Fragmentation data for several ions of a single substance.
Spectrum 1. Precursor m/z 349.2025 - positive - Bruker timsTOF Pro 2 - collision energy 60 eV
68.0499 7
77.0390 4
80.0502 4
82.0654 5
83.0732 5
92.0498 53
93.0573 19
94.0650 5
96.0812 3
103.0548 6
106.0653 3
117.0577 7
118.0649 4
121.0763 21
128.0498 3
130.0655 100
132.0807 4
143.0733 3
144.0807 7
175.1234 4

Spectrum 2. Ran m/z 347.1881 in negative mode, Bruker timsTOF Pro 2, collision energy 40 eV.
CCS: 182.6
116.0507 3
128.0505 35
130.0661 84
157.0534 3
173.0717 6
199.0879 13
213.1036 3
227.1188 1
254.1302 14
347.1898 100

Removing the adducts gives 348.1952 from 349.2025 as [M+H]+, 348.1954 from 347.1881 as [M-H]-.
Q: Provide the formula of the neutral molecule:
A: C21H24N4O
Q: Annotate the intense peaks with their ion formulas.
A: from the [M-H]- precursor, 254.1302 C15H16N3O-, 199.0879 C12H11N2O-, 173.0717 C10H9N2O-, 130.0661 C9H8N-, 128.0505 C9H6N-
Q: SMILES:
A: c1(CN2CCC(NC(=O)Cc3c[nH]c4ccccc34)CC2)ccccn1
